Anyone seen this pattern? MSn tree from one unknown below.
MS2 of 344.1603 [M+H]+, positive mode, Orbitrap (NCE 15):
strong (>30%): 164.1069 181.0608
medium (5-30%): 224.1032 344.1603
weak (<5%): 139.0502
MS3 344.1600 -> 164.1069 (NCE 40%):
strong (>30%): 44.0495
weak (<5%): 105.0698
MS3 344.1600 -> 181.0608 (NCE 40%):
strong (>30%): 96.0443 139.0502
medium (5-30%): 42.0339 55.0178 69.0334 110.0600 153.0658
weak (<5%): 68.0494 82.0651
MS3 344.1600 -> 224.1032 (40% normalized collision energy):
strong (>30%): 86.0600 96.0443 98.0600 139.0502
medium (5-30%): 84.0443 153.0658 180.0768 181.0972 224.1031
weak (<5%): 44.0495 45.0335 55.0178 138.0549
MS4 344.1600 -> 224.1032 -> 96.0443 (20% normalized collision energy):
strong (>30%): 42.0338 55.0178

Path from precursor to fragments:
C18H22N3O4+ -(C8H8N2O3)-> C10H14NO+
C18H22N3O4+ -(C10H13NO)-> C8H9N2O3+
C18H22N3O4+ -(C8H8O)-> C10H14N3O3+ -(C5H8N2O2)-> C5H6NO+
{"formula": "C18H21N3O4", "smiles": "c1ccc(C2COCCN2C(=O)CCc2c(C)[nH]c(=O)[nH]c2=O)cc1"}
